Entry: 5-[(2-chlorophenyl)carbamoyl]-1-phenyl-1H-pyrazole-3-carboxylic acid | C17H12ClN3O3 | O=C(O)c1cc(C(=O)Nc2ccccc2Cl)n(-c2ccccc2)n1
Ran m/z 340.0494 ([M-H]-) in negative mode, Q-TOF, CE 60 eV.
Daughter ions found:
{"mzs": [77.040, 90.033, 92.051, 116.050, 117.045, 141.046, 143.062, 155.049],
 "intensities": [6, 2, 53, 100, 22, 23, 27, 24],
 "annotation": ["C6H5-", "C6H4N-", "C6H6N-", "", "", "C9H5N2-", "C9H7N2-", ""]}
Collision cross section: 176.3
